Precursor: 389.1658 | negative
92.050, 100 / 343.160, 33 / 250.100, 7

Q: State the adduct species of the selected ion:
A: [M+HCOO]-
Q: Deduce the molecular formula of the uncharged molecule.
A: C18H24N4OS
Q: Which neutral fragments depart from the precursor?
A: CH2O2 (formic acid from the adduct) to 343.160
Q: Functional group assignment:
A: tertiary amine; urea; benzene ring; piperidine; thiazole
Q: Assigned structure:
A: N(CC1CCN(Cc2csc(C)n2)CC1)C(=O)Nc1ccccc1
Q: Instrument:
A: Bruker timsTOF Pro 2
Q: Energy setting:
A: 20/40/60 eV combined
Q: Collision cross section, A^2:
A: 206.0
